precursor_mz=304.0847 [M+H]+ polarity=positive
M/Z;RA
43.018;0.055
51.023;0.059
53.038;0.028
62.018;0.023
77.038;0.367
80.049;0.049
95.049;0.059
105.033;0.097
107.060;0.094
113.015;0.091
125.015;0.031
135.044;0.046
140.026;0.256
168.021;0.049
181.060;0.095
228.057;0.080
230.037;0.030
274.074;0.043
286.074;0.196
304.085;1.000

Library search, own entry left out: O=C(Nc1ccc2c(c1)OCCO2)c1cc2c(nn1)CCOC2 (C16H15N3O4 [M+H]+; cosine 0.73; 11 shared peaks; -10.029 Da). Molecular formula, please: C15H14ClN3O2. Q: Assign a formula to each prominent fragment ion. 286.074 C15H13ClN3O+, 274.074 C14H13ClN3O+, 168.021 C8H7ClNO+, 140.026 C7H7ClN+, 113.015 C6H6Cl+, 107.060 C6H7N2+, 77.038 C6H5+, 43.018 C2H3O+. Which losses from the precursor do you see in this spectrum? H2O (water) to 286.074, CH2O (formaldehyde) to 274.074. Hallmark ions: 125.015 = chlorobenzyl, 77.038 = phenyl. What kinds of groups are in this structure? amide, benzene ring, aryl chloride. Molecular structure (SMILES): Cc1ccc(NC(=O)c2cc3c(nn2)CCOC3)c(Cl)c1. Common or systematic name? N-(2-chloro-4-methylphenyl)-5H,7H,8H-pyrano[4,3-c]pyridazine-3-carboxamide. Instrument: Orbitrap ID-X, MSn scans merged into one pseudo-MS2. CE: merged NCE 20/40/45/60.
